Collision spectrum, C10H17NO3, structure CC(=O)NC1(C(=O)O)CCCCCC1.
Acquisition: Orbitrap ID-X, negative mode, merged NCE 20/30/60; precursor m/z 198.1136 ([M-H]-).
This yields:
- SHORT (≤ 5 %): 41.0029 [C2HO-]	41.9982 [CNO-]
- MEDIUM (5–30 %): 58.0294 [C2H4NO-]	154.1232 [C9H16NO-]
- TALL (> 30 %): 156.1024 [C8H14NO2-]	198.1127 [C10H16NO3-]
